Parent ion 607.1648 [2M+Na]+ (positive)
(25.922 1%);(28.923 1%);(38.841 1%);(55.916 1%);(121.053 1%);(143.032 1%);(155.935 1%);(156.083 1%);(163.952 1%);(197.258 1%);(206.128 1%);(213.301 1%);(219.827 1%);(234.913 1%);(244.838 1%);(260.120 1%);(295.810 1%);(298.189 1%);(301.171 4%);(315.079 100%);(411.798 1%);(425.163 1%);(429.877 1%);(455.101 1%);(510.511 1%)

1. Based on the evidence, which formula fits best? C14H16N2O3S
2. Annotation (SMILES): O=C(Cn1ccc(=O)c2sccc21)NCC1CCCO1
3. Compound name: 2-{7-oxo-4H,7H-thieno[3,2-b]pyridin-4-yl}-N-[(oxolan-2-yl)methyl]acetamide
4. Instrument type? Bruker timsTOF Pro 2
5. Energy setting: 60 eV
6. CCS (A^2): 243.2
